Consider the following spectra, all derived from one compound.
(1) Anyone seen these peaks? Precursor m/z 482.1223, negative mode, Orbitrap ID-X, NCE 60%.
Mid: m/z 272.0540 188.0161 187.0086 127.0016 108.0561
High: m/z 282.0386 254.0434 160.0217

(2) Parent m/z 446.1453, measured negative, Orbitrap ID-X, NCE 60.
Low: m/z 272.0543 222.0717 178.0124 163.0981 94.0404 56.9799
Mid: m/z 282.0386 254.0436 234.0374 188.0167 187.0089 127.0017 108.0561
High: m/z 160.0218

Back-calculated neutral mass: 447.1529 from 482.1223 as [M+Cl]-; 447.1526 from 446.1453 as [M-H]-.
Formula	C24H22FN5OS
Fragments	from the [M-H]- precursor, 254.0436 C15H9FNS-, 188.0167 C10H6NOS-, 160.0218 C9H6NS-, 127.0017 C6H4FS-, 108.0561 C5H6N3-
Smiles	O=C(Cc1c(Sc2cccc(F)c2)[nH]c2ccccc12)N1CCN(c2ncccn2)CC1
Name	2-{2-[(3-FLUOROPHENYL)SULFANYL]-1H-INDOL-3-YL}-1-[4-(PYRIMIDIN-2-YL)PIPERAZIN-1-YL]ETHAN-1-ONE
